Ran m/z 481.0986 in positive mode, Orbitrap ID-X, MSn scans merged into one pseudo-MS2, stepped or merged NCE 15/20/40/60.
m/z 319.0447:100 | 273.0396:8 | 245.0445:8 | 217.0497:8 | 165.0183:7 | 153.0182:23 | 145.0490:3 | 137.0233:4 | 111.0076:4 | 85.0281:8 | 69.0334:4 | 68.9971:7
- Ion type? [M+H]+
- Give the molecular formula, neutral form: C21H20O13
- List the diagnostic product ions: 153.0182 = flavonoid A-ring RDA ion (1,3A+)
- What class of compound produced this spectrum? Flavonoid glycosides
- How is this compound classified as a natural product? Shikimates and Phenylpropanoids > Flavonoids > Flavonols
- Compound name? myricetin-3-O-hexoside
- Suggested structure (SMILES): O=c1c(OC2OC(CO)C(O)C(O)C2O)c(-c2cc(O)c(O)c(O)c2)oc2cc(O)cc(O)c12
